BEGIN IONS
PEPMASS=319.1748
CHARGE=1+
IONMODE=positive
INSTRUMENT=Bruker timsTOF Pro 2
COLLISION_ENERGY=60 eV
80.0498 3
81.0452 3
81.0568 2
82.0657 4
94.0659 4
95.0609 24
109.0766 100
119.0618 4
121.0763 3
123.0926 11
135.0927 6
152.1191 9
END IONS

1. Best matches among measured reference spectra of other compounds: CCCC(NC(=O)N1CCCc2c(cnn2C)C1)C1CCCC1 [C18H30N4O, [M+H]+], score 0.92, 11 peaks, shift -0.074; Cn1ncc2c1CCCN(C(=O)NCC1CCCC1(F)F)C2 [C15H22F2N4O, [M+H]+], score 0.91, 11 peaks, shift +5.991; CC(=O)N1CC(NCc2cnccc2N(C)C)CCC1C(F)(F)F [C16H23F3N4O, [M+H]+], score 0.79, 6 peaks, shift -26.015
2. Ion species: [M+H]+
3. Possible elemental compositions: C14H21F3N4O (+2.4 ppm), C13H26ClF3N2O (-3.3 ppm), C13H25F3O5 (+6.6 ppm), C9H22N10OS (-7.4 ppm); 26 CHNOPSFCl formulas within 10 ppm
4. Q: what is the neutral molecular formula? C14H21F3N4O
5. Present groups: urea, pyrazole, trifluoromethyl
6. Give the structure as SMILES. CC(C)C(NC(=O)N1CCCc2c(cnn2C)C1)C(F)(F)F
7. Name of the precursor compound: 1-methyl-N-(1,1,1-trifluoro-3-methylbutan-2-yl)-1H,4H,5H,6H,7H,8H-pyrazolo[4,3-c]azepine-5-carboxamide
